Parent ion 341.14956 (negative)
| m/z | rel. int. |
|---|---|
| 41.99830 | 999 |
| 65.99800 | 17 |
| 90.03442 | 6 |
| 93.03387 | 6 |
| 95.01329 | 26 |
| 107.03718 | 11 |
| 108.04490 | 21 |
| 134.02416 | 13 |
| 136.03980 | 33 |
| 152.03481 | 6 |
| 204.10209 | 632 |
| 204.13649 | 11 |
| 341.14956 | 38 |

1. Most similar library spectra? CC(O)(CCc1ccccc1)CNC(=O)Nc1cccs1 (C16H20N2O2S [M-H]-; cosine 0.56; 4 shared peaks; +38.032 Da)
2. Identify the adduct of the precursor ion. [M-H]-
3. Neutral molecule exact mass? 342.1580
4. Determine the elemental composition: C19H22N2O4
5. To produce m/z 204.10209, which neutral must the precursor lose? C7H7NO2
6. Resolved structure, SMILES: CC(O)(CCc1ccccc1)CNC(=O)Nc1ccc2c(c1)OCO2
7. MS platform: Orbitrap ID-X, MSn scans merged into one pseudo-MS2
8. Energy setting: stepped or merged NCE 15/20/40/60
